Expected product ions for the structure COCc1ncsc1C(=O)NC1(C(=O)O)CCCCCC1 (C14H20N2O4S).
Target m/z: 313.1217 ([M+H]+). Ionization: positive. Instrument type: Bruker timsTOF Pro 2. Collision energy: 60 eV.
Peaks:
intense [above 30% of base peak] | 86.007 [C3H4NS+], 95.087 [C7H11+], 98.007 [C4H4NS+], 113.018 [C4H5N2S+], 114.002 [C4H4NOS+], 126.002 [C5H4NOS+], 141.013 [C5H5N2OS+]
moderate [5-30%] | 123.002 [C5H3N2S+]
CCS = 168.7
